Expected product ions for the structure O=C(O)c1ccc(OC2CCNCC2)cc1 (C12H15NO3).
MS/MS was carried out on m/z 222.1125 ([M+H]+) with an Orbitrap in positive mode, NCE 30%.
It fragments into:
84.0806,100(C5H10N+)  56.0494,33(C3H6N+)  55.0541,8(C4H7+)  222.1126,7(C12H16NO3+)  42.0338,3(C2H4N+)  67.0540,3(C5H7+)
